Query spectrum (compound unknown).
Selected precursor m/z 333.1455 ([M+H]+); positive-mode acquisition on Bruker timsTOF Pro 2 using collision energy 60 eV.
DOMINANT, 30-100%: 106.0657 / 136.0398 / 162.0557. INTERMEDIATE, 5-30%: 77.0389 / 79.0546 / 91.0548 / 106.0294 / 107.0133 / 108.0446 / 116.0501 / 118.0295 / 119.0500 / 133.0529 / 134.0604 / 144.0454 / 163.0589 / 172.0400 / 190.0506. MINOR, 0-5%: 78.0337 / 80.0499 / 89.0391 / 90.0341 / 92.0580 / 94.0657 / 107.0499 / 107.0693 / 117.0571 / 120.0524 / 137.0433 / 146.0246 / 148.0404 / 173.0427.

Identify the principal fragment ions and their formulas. 162.0557 C9H8NO2+; 144.0454 C9H6NO+; 136.0398 C7H6NO2+; 119.0500 C8H7O+; 106.0657 C7H8N+. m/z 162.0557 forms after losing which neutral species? C8H13NO3. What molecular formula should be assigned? C17H20N2O5. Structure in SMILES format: CC1Oc2c(cccc2C(=O)N2CC(C(=O)O)CCC2C)NC1=O.
